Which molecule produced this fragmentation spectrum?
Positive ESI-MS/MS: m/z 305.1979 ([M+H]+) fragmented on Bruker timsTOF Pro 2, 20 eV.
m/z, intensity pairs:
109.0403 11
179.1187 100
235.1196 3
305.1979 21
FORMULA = C16H24N4O2
SMILES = c1c(C(=O)N(C)Cc2cc(C)on2)nn(C(CC)CC)c1C
NAME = N,5-dimethyl-N-[(5-methyl-1,2-oxazol-3-yl)methyl]-1-(pentan-3-yl)-1H-pyrazole-3-carboxamide
